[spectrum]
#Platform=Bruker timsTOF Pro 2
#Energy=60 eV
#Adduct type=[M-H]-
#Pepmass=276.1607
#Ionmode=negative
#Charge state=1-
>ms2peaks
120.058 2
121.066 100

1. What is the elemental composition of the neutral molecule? C16H23NO3
2. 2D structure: Cc1cccc(C)c1OC1CCN(CCC(=O)O)CC1
